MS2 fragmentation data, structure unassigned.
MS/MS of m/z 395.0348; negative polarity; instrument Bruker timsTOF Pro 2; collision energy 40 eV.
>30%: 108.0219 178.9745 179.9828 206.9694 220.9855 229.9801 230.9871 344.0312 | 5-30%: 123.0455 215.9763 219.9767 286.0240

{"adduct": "[M-H]-", "neutral_mass": "396.0414", "precursor_ion": "C17H13F2N2O3S2-", "formula": "C17H14F2N2O3S2", "smiles": "COc1ccccc1OCC(=O)Nc1nc2ccc(SC(F)F)cc2s1"}
